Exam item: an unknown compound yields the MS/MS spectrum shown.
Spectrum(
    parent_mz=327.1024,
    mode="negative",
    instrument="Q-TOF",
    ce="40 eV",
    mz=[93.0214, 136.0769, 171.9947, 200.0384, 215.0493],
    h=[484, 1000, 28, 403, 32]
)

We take [M-H]-, so the intact neutral weighs 327.1024 + 1.0073 = 328.1097 Da.
Of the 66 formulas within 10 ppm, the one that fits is C14H20N2O5S (+1.2 ppm, RDBE 6).
Breaking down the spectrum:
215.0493 C8H11N2O3S-, loss of C6H8O2
200.0384 C8H10NO3S-, loss of C6H9NO2
136.0769 C8H10NO-, loss of C6H9NO4S
Parts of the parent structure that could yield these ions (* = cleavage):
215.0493 *N(*)S(=O)(=O)c1cncc(OC(C)C)c1
200.0384 *S(=O)(=O)c1cncc(OC(C)C)c1
136.0769 *c1cncc(OC(C)C)c1
Confirmed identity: 2-methyl-1-{[5-(propan-2-yloxy)pyridin-3-yl]sulfonyl}pyrrolidine-2-carboxylic acid, C14H20N2O5S, CC(C)Oc1cncc(S(=O)(=O)N2CCCC2(C)C(=O)O)c1
